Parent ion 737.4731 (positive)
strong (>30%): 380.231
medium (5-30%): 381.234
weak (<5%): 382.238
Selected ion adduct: [2M+Na]+
Formula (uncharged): C21H31N3O2
What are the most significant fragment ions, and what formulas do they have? 380.231 C21H31N3NaO2+
Instrument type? Bruker timsTOF Pro 2
Collision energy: 20/40/60 eV combined
CCS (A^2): 271.4
